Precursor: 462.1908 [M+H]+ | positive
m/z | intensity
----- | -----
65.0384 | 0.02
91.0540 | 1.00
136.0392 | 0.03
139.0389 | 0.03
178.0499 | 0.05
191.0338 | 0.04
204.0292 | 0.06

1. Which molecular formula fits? C27H27NO6
2. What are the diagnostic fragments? 91.0540 = benzyl/tropylium
3. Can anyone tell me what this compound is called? benzyl 2-amino-4-(2-butoxyphenyl)-7-methyl-5-oxo-4H,5H-pyrano[4,3-b]pyran-3-carboxylate
4. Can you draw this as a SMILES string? CCCCOc1ccccc1C1C(C(=O)OCc2ccccc2)=C(N)Oc2cc(C)oc(=O)c21
5. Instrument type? Orbitrap ID-X
6. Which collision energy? 60% (normalized)
